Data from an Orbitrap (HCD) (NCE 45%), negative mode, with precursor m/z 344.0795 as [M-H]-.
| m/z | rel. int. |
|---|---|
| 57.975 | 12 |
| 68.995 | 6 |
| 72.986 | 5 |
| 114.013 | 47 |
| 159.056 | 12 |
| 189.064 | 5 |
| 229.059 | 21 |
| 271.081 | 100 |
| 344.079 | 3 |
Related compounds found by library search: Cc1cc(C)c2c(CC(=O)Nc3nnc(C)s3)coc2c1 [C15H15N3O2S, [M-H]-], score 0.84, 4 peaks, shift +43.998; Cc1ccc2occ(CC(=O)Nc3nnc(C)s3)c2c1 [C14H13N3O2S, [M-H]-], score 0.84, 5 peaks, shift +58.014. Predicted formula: C13H14F3N5OS. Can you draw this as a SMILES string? Cc1nnc(NC(=O)Cn2nc(C(F)(F)F)c3c2CCCC3)s1. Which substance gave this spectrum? N-(5-methyl-1,3,4-thiadiazol-2-yl)-2-[3-(trifluoromethyl)-4,5,6,7-tetrahydro-1H-indazol-1-yl]acetamide.
